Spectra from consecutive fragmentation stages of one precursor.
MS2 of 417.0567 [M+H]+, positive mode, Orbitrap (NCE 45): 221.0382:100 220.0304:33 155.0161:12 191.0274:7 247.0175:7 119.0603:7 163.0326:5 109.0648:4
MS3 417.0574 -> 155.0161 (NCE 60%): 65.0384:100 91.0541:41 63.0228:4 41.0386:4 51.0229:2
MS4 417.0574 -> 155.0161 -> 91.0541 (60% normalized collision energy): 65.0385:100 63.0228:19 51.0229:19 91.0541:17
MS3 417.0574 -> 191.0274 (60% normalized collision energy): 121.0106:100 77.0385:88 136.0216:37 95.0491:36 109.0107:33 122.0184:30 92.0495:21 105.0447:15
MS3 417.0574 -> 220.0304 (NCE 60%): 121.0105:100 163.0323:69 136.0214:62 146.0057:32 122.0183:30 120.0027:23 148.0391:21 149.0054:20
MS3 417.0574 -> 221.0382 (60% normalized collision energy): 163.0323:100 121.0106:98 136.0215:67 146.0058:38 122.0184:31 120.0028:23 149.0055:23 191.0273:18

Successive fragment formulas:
C19H17N2O5S2+ -(C12H10N2O3S)-> C7H7O2S+ -(O2S)-> C7H7+
C19H17N2O5S2+ -(C10H10O4S)-> C9H7N2OS+
C19H17N2O5S2+ -(C9H8O3S)-> C10H9N2O2S+
Neutral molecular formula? C19H16N2O5S2. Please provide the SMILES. Cc1ccc(S(=O)(=O)CC(=O)Nc2nc(-c3ccc4c(c3)OCO4)cs2)cc1.
